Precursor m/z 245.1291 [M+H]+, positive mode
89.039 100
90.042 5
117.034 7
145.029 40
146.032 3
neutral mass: 244.1212
formula: C14H16N2O2
fragments: 145.029 C9H5O2+; 117.034 C8H5O+; 89.039 C7H5+
name: 1-(1-benzofuran-3-carbonyl)-2-methylpiperazine
smiles: CC1CNCCN1C(=O)c1coc2ccccc12
instrument: Bruker timsTOF Pro 2
collision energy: 60 eV
ccs: 157.4
